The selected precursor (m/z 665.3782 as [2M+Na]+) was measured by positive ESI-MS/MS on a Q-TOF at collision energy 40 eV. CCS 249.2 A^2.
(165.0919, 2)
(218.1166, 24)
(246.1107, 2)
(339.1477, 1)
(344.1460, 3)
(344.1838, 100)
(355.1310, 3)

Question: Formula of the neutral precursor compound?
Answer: C18H27NO4
Question: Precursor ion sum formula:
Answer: C36H54N2NaO8+
Question: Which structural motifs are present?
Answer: amide, alcohol, methoxy, benzene ring
Question: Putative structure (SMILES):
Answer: COc1cc(C)c(CN(C)C(=O)C2(O)CCCCC2)cc1OC
